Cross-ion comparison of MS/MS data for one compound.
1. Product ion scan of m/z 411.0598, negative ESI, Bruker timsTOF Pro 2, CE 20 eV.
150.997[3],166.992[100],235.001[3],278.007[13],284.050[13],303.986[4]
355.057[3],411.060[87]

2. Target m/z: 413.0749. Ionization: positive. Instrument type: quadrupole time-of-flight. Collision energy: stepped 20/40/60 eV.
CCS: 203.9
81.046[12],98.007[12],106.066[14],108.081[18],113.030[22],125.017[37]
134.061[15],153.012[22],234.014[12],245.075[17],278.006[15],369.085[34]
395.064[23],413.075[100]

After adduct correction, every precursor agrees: 412.0671 from 411.0598 as [M-H]-; 412.0676 from 413.0749 as [M+H]+.
- Composition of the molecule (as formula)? C19H16N4O3S2
- Which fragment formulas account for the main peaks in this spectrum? from the [M-H]- precursor, 303.986 C12H6N3O3S2-, 166.992 C6H3N2O2S-
- Resolved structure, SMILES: Cc1ccc(NC(=O)Cc2nc(Cn3nc(-c4cccs4)oc3=O)cs2)cc1
